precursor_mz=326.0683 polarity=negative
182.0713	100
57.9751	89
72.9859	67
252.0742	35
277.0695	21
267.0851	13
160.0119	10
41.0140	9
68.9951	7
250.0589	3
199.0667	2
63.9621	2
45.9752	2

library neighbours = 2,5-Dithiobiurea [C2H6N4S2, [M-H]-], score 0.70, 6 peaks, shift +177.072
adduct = [M-H]-
neutral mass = 327.0766
formula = C13H12F3N5S
fragments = 182.0713 C11H8N3-, 72.9859 CHN2S-, 57.9751 CNS-
groups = benzene ring, pyrimidine, trifluoromethyl
smiles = Cc1cccc(-c2cc(C(F)(F)F)nc(NNC(N)=S)n2)c1
name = 2-Thiosemicarbazido-6-(m-tolyl)-4-(trifluoromethyl)pyrimidine
instrument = Orbitrap ID-X
collision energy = NCE 60
